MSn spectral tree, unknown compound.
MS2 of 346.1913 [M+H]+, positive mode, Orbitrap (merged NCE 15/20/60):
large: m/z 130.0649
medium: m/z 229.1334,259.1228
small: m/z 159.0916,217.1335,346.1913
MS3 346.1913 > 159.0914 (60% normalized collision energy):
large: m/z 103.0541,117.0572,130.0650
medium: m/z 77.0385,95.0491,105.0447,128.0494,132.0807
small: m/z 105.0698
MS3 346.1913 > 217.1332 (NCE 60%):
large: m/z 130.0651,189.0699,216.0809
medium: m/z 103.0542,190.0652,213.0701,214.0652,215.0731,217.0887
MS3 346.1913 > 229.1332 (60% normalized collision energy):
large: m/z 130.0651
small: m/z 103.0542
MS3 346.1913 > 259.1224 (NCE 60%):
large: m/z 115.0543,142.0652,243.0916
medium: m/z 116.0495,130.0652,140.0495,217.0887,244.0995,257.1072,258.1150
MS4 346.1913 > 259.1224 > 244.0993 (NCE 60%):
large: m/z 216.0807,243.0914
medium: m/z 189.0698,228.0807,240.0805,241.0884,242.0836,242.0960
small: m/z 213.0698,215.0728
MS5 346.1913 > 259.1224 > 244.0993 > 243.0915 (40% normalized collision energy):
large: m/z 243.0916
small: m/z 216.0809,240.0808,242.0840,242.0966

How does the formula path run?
C22H24N3O+ -(C12H13NO)-> C10H11N2+
C22H24N3O+ -(C9H7N)-> C13H17N2O+
C22H24N3O+ -(C8H7N)-> C14H17N2O+
C22H24N3O+ -(C4H9NO)-> C18H15N2+ -(CH3)-> C17H12N2+ -(H)-> C17H11N2+
FORMULA	C22H23N3O
SMILES	CCCC(=O)N(Cc1cccc2[nH]ccc12)Cc1cccc2[nH]ccc12
NAME	N,N-bis(1H-indol-4-ylmethyl)butanamide
